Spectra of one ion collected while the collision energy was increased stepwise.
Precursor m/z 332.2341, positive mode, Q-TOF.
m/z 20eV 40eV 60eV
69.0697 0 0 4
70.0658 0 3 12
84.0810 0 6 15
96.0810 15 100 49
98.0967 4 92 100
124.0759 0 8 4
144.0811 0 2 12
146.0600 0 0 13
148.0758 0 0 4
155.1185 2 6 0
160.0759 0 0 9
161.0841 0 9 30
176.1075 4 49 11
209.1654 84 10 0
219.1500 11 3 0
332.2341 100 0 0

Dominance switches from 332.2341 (C19H30N3O2+) to 98.0967 (C6H12N+) across the collision energy range.
ADDUCT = [M+H]+
FRAGMENTS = 219.1500 C13H19N2O+, 209.1654 C12H21N2O+, 176.1075 C11H14NO+, 161.0841 C10H11NO+, 146.0600 C9H8NO+, 144.0811 C10H10N+, 98.0967 C6H12N+, 96.0810 C6H10N+
FORMULA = C19H29N3O2
SMILES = COc1ccccc1NC1CCN(CC(=O)N2CCCCC2)CC1
